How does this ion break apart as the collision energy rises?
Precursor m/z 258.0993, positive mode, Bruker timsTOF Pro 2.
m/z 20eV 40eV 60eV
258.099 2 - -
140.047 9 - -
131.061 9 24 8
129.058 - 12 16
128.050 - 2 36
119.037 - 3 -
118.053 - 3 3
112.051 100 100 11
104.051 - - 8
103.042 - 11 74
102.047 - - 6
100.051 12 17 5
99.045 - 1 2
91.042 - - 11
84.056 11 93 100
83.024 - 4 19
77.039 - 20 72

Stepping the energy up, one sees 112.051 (C4H6N3O+) lose its lead to 84.056 (C3H6N3+).
ADDUCT	[M+H]+
FRAGMENTS	131.061 C8H7N2+, 112.051 C4H6N3O+, 100.051 C3H6N3O+, 84.056 C3H6N3+, 83.024 C3H3N2O+, 77.039 C6H5+
FORMULA	C12H11N5O2
SMILES	Cn1cnc(=O)n1Cc1nc(-c2ccccc2)no1
